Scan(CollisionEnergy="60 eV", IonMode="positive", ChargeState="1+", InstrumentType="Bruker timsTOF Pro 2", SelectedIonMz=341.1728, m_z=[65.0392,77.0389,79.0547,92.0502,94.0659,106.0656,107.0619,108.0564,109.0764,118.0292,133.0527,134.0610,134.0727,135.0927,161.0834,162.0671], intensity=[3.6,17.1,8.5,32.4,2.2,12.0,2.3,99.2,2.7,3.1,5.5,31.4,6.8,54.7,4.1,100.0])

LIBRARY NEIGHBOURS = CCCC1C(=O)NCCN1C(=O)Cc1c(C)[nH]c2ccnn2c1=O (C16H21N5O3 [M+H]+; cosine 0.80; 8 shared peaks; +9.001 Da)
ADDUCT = [M+H]+
FORMULA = C17H20N6O2
FRAGMENTS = 162.0671 C8H8N3O+, 135.0927 C8H11N2+, 108.0564 C5H6N3+, 92.0502 C6H6N+, 77.0389 C6H5+
SMILES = Cc1cccc(NCCNC(=O)Cc2c(C)[nH]c3ccnn3c2=O)n1
NAME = 2-{5-methyl-7-oxo-4H,7H-pyrazolo[1,5-a]pyrimidin-6-yl}-N-{2-[(6-methylpyridin-2-yl)amino]ethyl}acetamide
